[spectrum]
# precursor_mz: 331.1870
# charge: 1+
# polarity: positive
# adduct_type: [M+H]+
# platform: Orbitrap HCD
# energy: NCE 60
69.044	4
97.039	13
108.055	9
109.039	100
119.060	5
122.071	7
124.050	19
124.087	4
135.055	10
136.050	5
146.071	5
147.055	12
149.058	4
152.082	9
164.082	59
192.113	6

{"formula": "C16H22N6O2", "name": "N~5~-[1-(3-ETHOXY-2-PYRAZINYL)TETRAHYDRO-1H-PYRROL-3-YL]-N~5~,1-DIMETHYL-1H-PYRAZOLE-5-CARBOXAMIDE", "smiles": "CCOc1nccnc1N1CCC(N(C)C(=O)c2ccnn2C)C1"}
